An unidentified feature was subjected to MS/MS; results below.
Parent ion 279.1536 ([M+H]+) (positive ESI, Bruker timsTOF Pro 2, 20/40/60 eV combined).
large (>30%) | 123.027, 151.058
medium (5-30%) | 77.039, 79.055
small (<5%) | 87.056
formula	C15H22N2OS
groups	urea; thioether; benzene ring
smiles	C(CNC(=O)NC(C)C1CC1)Sc1ccc(C)cc1
